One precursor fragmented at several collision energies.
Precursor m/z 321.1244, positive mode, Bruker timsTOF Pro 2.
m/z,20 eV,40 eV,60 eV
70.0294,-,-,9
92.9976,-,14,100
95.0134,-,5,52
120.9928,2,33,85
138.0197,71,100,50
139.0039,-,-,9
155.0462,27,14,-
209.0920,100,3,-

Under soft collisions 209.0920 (C10H13N2O3+) leads; under hard collisions 92.9976 (C5HO2+) leads.
- How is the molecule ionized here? [M+H]+
- What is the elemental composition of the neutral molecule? C16H17FN2O4
- Structure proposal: CCC(CNC(=O)c1coc(C(N)=O)c1)Oc1cccc(F)c1
